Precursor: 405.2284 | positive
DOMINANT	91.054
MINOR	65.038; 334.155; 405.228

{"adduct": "[M+H]+", "formula": "C24H28N4O2", "fragments": "91.054 C7H7+", "smiles": "CCN(CC)c1nc2cc(C(=O)NCC3CC3)ccc2c(=O)n1Cc1ccccc1", "instrument": "Orbitrap ID-X", "collision_energy": "NCE 45"}
